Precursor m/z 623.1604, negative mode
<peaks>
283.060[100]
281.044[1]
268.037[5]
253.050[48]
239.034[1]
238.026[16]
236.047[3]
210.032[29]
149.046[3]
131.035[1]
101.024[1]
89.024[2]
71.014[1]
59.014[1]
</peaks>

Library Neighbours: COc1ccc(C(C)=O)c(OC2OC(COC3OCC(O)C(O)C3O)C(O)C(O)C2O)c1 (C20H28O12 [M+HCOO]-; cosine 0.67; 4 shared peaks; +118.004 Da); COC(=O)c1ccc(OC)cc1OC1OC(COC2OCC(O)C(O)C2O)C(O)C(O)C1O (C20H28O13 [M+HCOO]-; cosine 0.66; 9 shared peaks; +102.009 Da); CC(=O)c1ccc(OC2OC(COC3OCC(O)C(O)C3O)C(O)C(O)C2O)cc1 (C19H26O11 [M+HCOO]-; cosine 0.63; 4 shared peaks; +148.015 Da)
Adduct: [M+HCOO]-
Candidate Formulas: C23H30Cl2F2N6O5 (-0.1 ppm), C27H30O14 (-2.3 ppm), C23H38Cl2F6OS2 (-4.0 ppm), C26H28F2N4O7S (-4.3 ppm); 404 CHNOPSFCl formulas within 5 ppm
Formula: C27H30O14
Fragments: 283.060 C16H11O5-, 268.037 C15H8O5-, 253.050 C15H9O4-, 238.026 C14H6O4-
Name: damnacanthol-3-O-beta-primeveroside
Smiles: COc1c(CO)c(OC2OC(COC3OCC(O)C(O)C3O)C(O)C(O)C2O)cc2c1C(=O)c1ccccc1C2=O
Main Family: Rubiaceae
Instrument: Orbitrap ID-X
Collision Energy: NCE 15/20/60 merged
